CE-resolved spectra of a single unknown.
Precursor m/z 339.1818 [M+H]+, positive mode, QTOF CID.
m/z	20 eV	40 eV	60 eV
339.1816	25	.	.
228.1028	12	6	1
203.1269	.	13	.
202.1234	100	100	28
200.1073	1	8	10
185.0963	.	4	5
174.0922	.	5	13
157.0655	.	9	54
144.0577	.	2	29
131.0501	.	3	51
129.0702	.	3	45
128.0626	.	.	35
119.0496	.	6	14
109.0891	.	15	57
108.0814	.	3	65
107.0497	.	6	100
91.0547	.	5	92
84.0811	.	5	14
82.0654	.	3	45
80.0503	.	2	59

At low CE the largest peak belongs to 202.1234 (C13H16NO+); by high CE, 107.0497 (C7H7O+) is largest.
Fragments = 228.1028 C14H14NO2+, 202.1234 C13H16NO+, 200.1073 C13H14NO+, 174.0922 C11H12NO+, 157.0655 C11H9O+, 131.0501 C9H7O+, 129.0702 C10H9+, 128.0626 C10H8+
Formula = C19H22N4O2
Smiles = O=C(NCCc1cn[nH]c1)N1CCCC2(C=Cc3ccccc3O2)C1
Name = N-[2-(1H-pyrazol-4-yl)ethyl]spiro[chromene-2,3'-piperidine]-1'-carboxamide
